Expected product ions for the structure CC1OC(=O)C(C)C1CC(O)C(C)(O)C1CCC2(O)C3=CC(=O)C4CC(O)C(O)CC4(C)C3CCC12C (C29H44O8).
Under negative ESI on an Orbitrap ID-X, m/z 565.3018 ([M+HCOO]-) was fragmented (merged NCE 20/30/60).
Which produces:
519.2948=100.0
199.0967=91.1
87.0448=88.6
565.2980=43.3
85.0292=35.8
44.9978=30.5
319.1894=27.6
155.1077=24.5
71.0136=24.2
72.0213=23.7
73.0291=21.8
301.1809=20.3
273.1476=19.5
